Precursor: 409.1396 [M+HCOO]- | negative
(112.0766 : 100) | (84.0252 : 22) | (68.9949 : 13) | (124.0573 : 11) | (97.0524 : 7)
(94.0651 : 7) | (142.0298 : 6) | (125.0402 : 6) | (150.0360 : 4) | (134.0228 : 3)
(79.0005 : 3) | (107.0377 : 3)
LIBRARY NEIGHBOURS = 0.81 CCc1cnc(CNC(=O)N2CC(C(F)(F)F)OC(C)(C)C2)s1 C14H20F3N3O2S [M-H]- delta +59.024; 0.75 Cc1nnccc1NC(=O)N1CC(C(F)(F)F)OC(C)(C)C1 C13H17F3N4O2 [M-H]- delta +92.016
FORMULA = C16H20F4N2O3
PRECURSOR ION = C17H21F4N2O5-
GROUPS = alcohol, urea, benzene ring, morpholine, trifluoromethyl, aryl fluoride
SMILES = CC1(C)CN(C(=O)NCc2ccc(CO)c(F)c2)CC(C(F)(F)F)O1
INSTRUMENT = Bruker timsTOF Pro 2
COLLISION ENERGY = 60 eV
CCS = 199.9
